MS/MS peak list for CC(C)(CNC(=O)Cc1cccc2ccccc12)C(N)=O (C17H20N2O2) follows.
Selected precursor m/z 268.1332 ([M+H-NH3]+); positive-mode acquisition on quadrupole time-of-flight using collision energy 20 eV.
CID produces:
268.136 21
240.139 64
198.093 5
170.097 8
169.066 3
141.070 100
100.076 15
72.081 89
